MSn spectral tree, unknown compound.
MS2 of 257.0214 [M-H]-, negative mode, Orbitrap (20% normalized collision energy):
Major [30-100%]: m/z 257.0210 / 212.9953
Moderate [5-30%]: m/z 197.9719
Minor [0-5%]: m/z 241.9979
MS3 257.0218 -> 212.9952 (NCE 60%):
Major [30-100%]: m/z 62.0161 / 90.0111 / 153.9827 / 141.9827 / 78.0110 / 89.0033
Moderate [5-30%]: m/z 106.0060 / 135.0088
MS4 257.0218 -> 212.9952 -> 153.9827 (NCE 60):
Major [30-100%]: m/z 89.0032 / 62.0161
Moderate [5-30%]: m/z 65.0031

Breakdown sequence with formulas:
C11H10ClO5- -(C2H4O)-> C9H6ClO4- -(C2H3O2)-> C7H3ClO2-
From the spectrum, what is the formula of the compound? C11H11ClO5. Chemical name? 4-hydroxy-6-methoxy-7-chloromellein. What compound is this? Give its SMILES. COc1cc2c(c(O)c1Cl)C(=O)OC(C)C2O.
